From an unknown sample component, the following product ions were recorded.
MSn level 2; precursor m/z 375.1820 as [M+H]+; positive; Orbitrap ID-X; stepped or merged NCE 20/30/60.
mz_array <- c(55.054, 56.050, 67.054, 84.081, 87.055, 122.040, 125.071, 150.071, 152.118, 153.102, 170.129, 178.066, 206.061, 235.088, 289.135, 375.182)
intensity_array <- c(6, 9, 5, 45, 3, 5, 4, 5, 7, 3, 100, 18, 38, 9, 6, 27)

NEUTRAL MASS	374.1754
PRECURSOR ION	C19H24FN4O3+
FRAGMENTS	289.135 C16H18FN2O2+; 235.088 C12H12FN2O2+; 206.061 C11H9FNO2+; 178.066 C10H9FNO+; 170.129 C8H16N3O+; 152.118 C8H14N3+; 84.081 C5H10N+; 56.050 C3H6N+
DIAGNOSTIC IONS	84.081 = tetrahydropyridinium (piperidine type)
FORMULA	C19H23FN4O3
RDBE	10
GROUPS	amide; lactam; urea; benzene ring; piperidine; aryl fluoride
SMILES	O=C(C1CCN(c2ccc(F)cc2)C1=O)N1CCC(N2CCNC2=O)CC1
NAME	1-{1-[1-(4-fluorophenyl)-2-oxopyrrolidine-3-carbonyl]piperidin-4-yl}imidazolidin-2-one
